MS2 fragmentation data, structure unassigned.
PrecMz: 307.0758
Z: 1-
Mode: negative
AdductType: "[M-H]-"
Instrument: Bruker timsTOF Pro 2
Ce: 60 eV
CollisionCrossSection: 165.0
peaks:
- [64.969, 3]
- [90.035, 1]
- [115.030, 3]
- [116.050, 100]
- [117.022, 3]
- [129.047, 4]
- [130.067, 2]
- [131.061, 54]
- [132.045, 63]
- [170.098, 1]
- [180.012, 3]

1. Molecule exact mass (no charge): 308.0831
2. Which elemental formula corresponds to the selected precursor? C14H15N2O4S-
3. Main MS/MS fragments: 116.050 C8H6N-
4. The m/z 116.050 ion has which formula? C8H6N-
5. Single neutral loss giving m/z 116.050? C6H9NO4S
6. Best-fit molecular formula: C14H16N2O4S
7. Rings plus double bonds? 8
8. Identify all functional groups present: carboxylic acid, nitrile, sulfonamide, benzene ring, piperidine
9. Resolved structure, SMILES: Cc1cc(S(=O)(=O)N2CCCC(C(=O)O)C2)ccc1C#N
